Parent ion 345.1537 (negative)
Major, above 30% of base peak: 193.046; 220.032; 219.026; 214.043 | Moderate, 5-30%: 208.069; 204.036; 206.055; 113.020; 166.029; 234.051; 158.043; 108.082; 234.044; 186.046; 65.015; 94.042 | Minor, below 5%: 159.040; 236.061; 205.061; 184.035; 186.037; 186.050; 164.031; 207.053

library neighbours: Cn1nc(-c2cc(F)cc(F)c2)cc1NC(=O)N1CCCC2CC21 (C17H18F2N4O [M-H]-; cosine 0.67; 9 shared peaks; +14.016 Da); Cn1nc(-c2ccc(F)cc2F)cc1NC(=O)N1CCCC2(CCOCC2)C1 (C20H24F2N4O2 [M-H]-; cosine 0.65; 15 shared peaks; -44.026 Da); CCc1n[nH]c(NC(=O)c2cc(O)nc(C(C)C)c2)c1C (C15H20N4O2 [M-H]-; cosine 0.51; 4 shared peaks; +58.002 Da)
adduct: [M-H]-
neutral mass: 346.1605
candidate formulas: C18H20F2N4O (+1.3 ppm), C15H21F3N4O2 (-2.0 ppm), C20H26O3S (+2.1 ppm), C13H23FN6O2S (+6.5 ppm); 59 CHNOPSFCl formulas within 10 ppm
formula: C18H20F2N4O
precursor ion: C18H19F2N4O-
rdbe: 10
smiles: Cn1nc(-c2ccc(F)cc2F)cc1NC(=O)N1CCCC2(CC2)C1
instrument: Bruker timsTOF Pro 2
collision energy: 60 eV
ccs: 188.2
